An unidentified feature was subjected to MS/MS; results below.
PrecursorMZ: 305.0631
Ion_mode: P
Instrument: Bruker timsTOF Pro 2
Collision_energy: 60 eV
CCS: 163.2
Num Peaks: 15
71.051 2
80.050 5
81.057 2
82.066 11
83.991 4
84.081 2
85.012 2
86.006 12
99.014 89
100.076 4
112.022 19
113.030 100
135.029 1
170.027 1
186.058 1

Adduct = [M+H]+
Formula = C11H16N2O4S2
Smiles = CCc1ncc(S(=O)(=O)N2CC(C)C(C(=O)O)C2)s1
